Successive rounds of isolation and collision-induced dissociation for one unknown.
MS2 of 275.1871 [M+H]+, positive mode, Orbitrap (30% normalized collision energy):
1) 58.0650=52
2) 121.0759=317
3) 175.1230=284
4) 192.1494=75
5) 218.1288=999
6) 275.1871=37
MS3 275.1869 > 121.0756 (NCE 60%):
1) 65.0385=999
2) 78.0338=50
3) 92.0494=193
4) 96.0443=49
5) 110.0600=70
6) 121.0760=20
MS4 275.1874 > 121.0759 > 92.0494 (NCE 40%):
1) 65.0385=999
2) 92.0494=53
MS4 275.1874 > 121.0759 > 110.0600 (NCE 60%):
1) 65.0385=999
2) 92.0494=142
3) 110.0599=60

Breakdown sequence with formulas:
C15H23N4O+ -(C8H14N2O)-> C7H9N2+ -(CH3N)-> C6H6N+
1. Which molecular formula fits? C15H22N4O
2. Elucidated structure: Cc1cccc(N2CCC(NC(=O)NC3CC3)CC2)n1
